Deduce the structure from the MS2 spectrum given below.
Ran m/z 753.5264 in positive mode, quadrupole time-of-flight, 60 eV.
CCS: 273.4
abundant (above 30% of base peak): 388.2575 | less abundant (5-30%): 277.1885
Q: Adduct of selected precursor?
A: [2M+Na]+
Q: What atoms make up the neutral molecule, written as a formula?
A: C20H35N3O3
Q: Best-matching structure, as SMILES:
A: COCC1CCCN(C(=O)C2CCCN(C(=O)NC3CCCC3)C2)CC1
